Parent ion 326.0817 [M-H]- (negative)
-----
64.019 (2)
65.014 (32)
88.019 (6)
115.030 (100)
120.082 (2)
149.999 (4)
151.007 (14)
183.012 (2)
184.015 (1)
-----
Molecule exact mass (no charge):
327.0887
From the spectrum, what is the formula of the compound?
C16H14ClN5O
Moieties:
amide; benzene ring; aryl chloride
Common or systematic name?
2-chloro-N-(3,5-dimethylphenyl)-4-(1H-1,2,3,4-tetrazol-1-yl)benzamide
Report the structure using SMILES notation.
Cc1cc(C)cc(NC(=O)c2ccc(-n3cnnn3)cc2Cl)c1
Instrument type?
Orbitrap ID-X
Which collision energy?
NCE 60%
